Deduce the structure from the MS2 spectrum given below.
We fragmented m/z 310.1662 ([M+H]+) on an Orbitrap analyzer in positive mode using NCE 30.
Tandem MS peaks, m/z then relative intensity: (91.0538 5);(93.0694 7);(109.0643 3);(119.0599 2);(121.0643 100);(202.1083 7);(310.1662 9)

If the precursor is [M+H]+, then M = 310.1662 - 1.0073 = 309.1589 Da.
How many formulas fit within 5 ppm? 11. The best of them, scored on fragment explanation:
C17H19N5O -0.1 ppm, 100%
C9H23N7O3S +2.0 ppm, 14%
C14H20FN5O2 -3.8 ppm, 100%
C16H23NO5 +4.2 ppm, 99%
Explained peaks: C17H19N5O ties C14H20FN5O2. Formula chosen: C17H19N5O (-0.1 ppm, RDBE 11).
Explained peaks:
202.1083 C10H12N5+, loss of C7H8O
121.0643 C8H9O+, loss of C9H11N5
109.0643 C7H9O+, loss of C10H11N5
93.0694 C7H9+, loss of C10H11N5O
91.0538 C7H7+, loss of C10H13N5O; benzyl/tropylium
Annotation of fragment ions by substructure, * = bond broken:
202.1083 *CNc1cc(-n2nc(C)cc2C)ncn1
121.0643 *Cc1ccccc1OC
109.0643 *c1ccccc1OC
93.0694 *Cc1ccccc1*
The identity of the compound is COc1ccccc1CNc1cc(-n2nc(C)cc2C)ncn1, formula C17H19N5O.
